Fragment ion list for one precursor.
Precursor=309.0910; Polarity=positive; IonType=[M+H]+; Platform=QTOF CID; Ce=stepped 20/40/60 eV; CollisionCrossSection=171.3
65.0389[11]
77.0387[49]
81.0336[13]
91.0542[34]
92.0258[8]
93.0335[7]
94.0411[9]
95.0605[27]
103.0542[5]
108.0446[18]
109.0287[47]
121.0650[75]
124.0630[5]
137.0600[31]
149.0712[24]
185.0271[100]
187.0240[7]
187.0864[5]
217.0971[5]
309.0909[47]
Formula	C14H16N2O4S
Smiles	CCOc1ccc(S(=O)(=O)Nc2nocc2C2CC2)cc1
